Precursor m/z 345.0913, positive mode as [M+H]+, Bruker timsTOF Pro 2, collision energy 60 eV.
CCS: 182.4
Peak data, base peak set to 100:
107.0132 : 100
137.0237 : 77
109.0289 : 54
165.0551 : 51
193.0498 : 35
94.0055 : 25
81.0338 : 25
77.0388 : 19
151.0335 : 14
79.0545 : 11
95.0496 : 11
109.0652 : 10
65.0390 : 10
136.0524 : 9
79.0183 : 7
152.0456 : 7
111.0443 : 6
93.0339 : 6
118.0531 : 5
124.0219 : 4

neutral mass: 344.0831
precursor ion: C17H17N2O4S+
fragments: 193.0498 C10H9O4+; 165.0551 C9H9O3+; 151.0335 C7H7N2S+; 137.0237 C7H5O3+; 109.0289 C6H5O2+; 107.0132 C6H3O2+; 79.0545 C6H7+; 77.0388 C6H5+
diagnostic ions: 77.0388 = phenyl
formula: C17H16N2O4S
rdbe: 11
groups: amide, methoxy, nitrile, benzene ring, thiophene
smiles: COc1cc(C(=O)Nc2sc(C)c(C)c2C#N)cc2c1OCCO2
